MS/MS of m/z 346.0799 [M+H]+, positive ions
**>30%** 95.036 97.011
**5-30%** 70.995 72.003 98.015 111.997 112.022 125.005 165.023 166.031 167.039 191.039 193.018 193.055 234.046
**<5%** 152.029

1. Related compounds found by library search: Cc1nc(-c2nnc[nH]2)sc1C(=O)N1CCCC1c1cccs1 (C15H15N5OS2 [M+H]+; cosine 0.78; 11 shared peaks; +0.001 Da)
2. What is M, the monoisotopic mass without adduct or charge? 345.0718
3. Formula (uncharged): C15H15N5OS2
4. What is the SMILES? C=CCN(Cc1cccs1)C(=O)c1sc(-c2nnc[nH]2)nc1C
5. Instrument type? Bruker timsTOF Pro 2
6. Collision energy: 60 eV
7. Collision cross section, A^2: 178.3
